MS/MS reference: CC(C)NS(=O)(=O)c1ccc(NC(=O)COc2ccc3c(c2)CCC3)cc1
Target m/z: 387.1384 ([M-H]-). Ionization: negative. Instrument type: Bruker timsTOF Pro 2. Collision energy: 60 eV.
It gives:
130.043:6[C9H6O-] 131.038:9[C8H5NO-] 131.050:30[C9H7O-] 132.046:10[C8H6NO-] 133.066:100[C9H9O-] 147.032:5[C8H5NO2-] 207.105:12 208.113:7[C15H14N-]
